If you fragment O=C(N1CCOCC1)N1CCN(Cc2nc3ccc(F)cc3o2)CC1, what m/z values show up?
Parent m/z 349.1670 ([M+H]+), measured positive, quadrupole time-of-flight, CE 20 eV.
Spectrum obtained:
(349.168,100) / (262.099,84) / (212.140,41) / (150.036,7) / (114.056,6) / (234.104,2)
